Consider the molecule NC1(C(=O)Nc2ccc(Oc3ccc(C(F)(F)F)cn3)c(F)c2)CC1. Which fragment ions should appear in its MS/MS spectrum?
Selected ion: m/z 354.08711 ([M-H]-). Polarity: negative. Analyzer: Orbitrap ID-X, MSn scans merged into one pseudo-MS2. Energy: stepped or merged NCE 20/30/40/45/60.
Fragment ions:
strong (>30%): 223.04882 251.04374 354.08667
medium (5-30%): 125.02808 162.01701 183.03626 203.04254 222.04076 271.04978
weak (<5%): 50.00342 163.03019 250.03585
